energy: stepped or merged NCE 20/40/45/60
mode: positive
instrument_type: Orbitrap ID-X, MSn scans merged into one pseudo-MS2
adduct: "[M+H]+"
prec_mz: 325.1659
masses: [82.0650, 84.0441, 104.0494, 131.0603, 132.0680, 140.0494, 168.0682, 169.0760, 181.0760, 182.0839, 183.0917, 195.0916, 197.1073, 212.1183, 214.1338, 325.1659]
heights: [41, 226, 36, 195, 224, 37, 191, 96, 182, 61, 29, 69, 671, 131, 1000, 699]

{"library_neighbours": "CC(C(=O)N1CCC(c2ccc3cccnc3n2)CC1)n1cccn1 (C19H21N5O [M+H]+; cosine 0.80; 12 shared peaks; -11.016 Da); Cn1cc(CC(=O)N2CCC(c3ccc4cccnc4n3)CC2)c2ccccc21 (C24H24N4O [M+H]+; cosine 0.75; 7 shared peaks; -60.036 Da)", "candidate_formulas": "C18H20N4O2 (0.0 ppm), C14H25FO7 (+0.6 ppm), C15H29FO2S2 (-2.1 ppm), C13H21ClN8 (+2.6 ppm), C13H23F3N4S (-2.9 ppm); 18 CHNOPSFCl formulas within 5 ppm", "formula": "C18H20N4O2", "smiles": "O=C1CCC(C(=O)N2CCC(c3ccc4cccnc4n3)CC2)N1"}
